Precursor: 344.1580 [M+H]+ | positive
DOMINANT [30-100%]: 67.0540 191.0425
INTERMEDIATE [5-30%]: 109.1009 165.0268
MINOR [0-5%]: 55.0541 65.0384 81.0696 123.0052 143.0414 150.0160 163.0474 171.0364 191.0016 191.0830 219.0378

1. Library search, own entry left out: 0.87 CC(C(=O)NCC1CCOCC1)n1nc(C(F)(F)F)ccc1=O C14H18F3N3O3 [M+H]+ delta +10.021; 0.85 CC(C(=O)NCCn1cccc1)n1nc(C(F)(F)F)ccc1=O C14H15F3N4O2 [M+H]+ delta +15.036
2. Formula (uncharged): C16H20F3N3O2
3. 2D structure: CC(C(=O)NCCC1=CCCCC1)n1nc(C(F)(F)F)ccc1=O
4. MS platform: Orbitrap ID-X
5. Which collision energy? NCE 60%
